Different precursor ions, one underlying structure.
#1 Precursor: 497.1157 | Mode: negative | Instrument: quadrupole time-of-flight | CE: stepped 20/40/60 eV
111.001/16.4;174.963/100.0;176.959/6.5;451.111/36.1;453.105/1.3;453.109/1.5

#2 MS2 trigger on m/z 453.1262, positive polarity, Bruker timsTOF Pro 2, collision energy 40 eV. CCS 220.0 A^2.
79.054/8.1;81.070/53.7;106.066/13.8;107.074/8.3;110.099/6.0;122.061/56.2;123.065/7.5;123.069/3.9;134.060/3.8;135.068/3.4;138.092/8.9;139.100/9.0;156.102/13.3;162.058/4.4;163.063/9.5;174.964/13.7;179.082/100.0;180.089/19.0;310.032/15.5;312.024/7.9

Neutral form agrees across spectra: 452.1175 from 497.1157 as [M+HCOO]-; 452.1189 from 453.1262 as [M+H]+.
1. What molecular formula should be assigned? C21H25ClN2O5S
2. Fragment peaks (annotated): from the [M+HCOO]- precursor, 451.111 C21H24ClN2O5S-, 174.963 C6H4ClO2S-, 111.001 C6H4Cl-
3. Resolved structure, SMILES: CN(c1ccc(OCC(=O)NC2CCC(O)CC2)cc1)S(=O)(=O)c1ccc(Cl)cc1
